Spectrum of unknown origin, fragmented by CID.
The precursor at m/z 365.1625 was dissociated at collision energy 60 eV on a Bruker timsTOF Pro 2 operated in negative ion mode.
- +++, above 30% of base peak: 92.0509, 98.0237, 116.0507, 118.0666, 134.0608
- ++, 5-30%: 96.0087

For [M-H]- the neutral molecule weighs 365.1625 + 1.0073 = 366.1698.
Candidates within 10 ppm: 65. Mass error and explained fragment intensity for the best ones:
C13H22N10OS -0.3 ppm, 100%
C17H23FN4O4 -1.5 ppm, 100%
C20H22N4O3 +1.6 ppm, 100%
C10H20F2N10O3 +2.7 ppm, 100%
C18H27N2O4P -2.9 ppm, 100%
Equal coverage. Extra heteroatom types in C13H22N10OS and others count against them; C20H22N4O3 stands (+1.6 ppm, RDBE 12).
With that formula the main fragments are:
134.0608 C8H8NO-, loss of C12H13N3O2
118.0666 C8H8N-, loss of C12H13N3O3
116.0507 C8H6N-, loss of C12H15N3O3
98.0237 C4H4NO2-, loss of C16H17N3O
96.0087 C4H2NO2-, loss of C16H19N3O
92.0509 C6H6N-, loss of C14H15N3O3
Bond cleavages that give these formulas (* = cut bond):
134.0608 *c1ccc(NC(C)=O)cc1
Assigned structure CC(=O)Nc1ccc(CNC(=O)C2CC(=O)N(C)C2c2cccnc2)cc1; molecular formula C20H22N4O3.
